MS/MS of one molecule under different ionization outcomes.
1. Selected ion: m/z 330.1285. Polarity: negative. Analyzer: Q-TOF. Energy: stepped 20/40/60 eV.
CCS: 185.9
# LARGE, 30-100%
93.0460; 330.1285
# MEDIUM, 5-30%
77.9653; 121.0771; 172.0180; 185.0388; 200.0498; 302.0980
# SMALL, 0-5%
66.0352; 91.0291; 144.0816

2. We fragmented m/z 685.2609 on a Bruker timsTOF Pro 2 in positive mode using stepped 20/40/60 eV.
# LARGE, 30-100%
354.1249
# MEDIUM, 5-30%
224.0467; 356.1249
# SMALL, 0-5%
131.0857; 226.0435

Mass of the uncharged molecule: 331.1358 from 330.1285 as [M-H]-; 331.1358 from 685.2609 as [2M+Na]+.
{"formula": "C17H21N3O2S", "fragments": "from the [2M+Na]+ precursor, 354.1249 C17H21N3NaO2S+, 224.0467 C7H11N3NaO2S+, 131.0857 C10H11+", "smiles": "c12ccc(C)cc1CCC2NS(=O)(=O)c1cnn(C2CCC2)c1"}
